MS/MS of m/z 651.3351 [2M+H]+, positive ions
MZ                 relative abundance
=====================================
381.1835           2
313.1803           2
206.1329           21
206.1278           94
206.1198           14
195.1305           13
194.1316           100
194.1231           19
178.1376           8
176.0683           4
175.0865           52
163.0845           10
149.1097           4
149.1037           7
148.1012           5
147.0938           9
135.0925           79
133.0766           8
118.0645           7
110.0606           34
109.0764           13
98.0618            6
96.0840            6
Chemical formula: C16H19N7O
Write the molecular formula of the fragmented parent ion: C32H39N14O2+
Structure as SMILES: Cc1c(C2C(CNc3nccnc3C#N)CC(=O)N2C)cnn1C
Which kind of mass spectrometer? Bruker timsTOF Pro 2
Collision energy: 60 eV
CCS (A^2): 256.8
